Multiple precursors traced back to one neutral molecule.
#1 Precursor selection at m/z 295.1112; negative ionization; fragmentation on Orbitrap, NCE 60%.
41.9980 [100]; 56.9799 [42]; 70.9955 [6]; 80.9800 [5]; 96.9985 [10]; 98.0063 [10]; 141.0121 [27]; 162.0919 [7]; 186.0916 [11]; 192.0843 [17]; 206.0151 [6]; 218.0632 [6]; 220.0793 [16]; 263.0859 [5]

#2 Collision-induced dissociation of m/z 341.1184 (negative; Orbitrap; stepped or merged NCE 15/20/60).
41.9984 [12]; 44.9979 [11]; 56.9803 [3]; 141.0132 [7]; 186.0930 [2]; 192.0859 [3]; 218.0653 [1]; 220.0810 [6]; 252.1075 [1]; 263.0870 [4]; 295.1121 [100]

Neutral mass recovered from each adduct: 296.1185 from 295.1112 as [M-H]-; 296.1202 from 341.1184 as [M+HCOO]-.
Q: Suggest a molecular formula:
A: C14H20N2O3S
Q: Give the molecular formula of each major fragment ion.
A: from the [M-H]- precursor, 220.0793 C12H14NOS-; 192.0843 C11H14NS-; 141.0121 C5H5N2OS-; 96.9985 C4H3NS-; 41.9980 CNO-
Q: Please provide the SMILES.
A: COC1(C(=O)Nc2csc(C(N)=O)c2)CCCCCC1
